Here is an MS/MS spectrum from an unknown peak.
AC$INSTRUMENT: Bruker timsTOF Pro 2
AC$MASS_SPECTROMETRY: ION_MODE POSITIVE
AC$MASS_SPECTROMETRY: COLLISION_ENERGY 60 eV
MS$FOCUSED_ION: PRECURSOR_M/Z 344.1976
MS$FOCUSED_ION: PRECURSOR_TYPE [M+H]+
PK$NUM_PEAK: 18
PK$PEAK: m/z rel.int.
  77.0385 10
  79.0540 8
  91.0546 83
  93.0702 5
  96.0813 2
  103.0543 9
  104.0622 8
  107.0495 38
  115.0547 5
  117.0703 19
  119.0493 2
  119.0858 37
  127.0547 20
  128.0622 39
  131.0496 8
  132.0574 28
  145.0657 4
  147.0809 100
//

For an [M+H]+ ion, the uncharged species has mass 344.1976 - 1.0073 = 343.1903 Da.
Taking C19H25N3O3 from the 40 candidates at 10 ppm (+2.1 ppm error, RDBE 9).
So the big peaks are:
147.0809 C10H11O+, loss of C9H15N3O2
128.0622 C10H8+, loss of C9H18N3O3
119.0858 C9H11+, loss of C10H15N3O3
107.0495 C7H7O+, loss of C12H19N3O2; hydroxybenzyl
91.0546 C7H7+, loss of C12H19N3O3; benzyl/tropylium
Formula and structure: C19H25N3O3; C(Cc1ccc2c(c1)CCO2)N1CCCC(O)(Cc2nc(C)no2)C1
